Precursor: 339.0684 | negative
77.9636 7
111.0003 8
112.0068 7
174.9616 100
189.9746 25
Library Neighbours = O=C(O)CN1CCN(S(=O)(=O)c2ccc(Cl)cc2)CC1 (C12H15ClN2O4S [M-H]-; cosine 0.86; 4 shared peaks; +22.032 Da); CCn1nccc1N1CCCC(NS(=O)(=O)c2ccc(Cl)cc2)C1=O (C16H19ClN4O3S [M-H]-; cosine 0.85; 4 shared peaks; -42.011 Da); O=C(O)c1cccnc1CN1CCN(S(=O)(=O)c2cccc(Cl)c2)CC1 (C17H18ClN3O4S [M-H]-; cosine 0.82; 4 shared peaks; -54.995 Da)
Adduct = [M-H]-
Formula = C14H17ClN4O2S
Precursor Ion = C14H16ClN4O2S-
Fragments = 189.9746 C6H5ClNO2S-; 174.9616 C6H4ClO2S-; 112.0068 C6H5Cl-; 111.0003 C6H4Cl-; 77.9636 NO2S-
Groups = tertiary amine, sulfonamide, benzene ring, piperazine, imidazole, aryl chloride
Smiles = c1(CN2CCN(S(=O)(=O)c3cccc(Cl)c3)CC2)cnc[nH]1
Name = 1-(3-chlorobenzenesulfonyl)-4-[(1H-imidazol-5-yl)methyl]piperazine
Instrument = Bruker timsTOF Pro 2
Collision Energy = 60 eV
Ccs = 168.7
